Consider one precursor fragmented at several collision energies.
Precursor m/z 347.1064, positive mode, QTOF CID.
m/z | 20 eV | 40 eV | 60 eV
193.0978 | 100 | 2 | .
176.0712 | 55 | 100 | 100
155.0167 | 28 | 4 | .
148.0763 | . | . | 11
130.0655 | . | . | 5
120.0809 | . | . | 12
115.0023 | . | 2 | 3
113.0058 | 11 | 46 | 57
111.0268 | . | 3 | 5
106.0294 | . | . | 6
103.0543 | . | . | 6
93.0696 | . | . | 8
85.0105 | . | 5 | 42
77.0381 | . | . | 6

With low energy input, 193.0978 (C10H13N2O2+) is the prominent product ion; with high energy input, 176.0712 (C10H10NO2+) is.
{"adduct": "[M+H]+", "fragments": "193.0978 C10H13N2O2+; 176.0712 C10H10NO2+; 155.0167 C7H7O2S+; 148.0763 C9H10NO+; 120.0809 C8H10N+; 85.0105 C4H5S+", "formula": "C17H18N2O4S", "smiles": "O=C(O)CC(NC(=O)c1cc2c([nH]c1=O)CCCC2)c1cccs1"}
